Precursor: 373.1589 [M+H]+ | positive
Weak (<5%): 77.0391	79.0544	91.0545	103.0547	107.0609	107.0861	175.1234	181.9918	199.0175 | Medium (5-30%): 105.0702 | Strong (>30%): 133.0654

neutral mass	372.1508
candidate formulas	C20H24N2O3S (+2.3 ppm), C18H26FO5P (+3.9 ppm), C12H28N4O5S2 (+4.1 ppm), C17H26ClFN4S (-9.3 ppm); 94 CHNOPSFCl formulas within 10 ppm
formula	C20H24N2O3S
fragments	133.0654 C9H9O+, 107.0861 C8H11+, 105.0702 C8H9+
smiles	Cc1ccc(C)c(C(=O)Nc2ccc(S(=O)(=O)NC3CCCC3)cc2)c1
instrument	Bruker timsTOF Pro 2
collision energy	40 eV
ccs	202.3
